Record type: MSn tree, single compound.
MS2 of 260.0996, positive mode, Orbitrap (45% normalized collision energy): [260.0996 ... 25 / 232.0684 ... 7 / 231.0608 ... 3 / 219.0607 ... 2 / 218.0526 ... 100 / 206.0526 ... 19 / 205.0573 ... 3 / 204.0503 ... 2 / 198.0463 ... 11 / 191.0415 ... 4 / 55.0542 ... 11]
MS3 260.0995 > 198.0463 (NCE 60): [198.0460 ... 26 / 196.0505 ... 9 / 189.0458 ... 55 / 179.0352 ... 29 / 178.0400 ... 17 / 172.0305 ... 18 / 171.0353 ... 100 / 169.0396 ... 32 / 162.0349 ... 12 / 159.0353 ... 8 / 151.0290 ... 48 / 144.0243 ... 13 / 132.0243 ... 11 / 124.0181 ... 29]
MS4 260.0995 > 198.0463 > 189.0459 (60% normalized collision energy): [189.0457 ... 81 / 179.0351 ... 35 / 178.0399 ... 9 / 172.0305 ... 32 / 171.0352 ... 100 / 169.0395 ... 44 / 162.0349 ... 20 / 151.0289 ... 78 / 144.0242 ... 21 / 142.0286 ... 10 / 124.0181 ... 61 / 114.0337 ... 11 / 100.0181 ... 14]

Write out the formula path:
C14H12F2N3+ -(C3H7F)-> C11H5FN3+
State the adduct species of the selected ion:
[M+H]+
Best-fit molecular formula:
C14H11F2N3
Connectivity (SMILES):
N#Cc1cnc2c(F)cc(F)cc2c1N1CCCC1
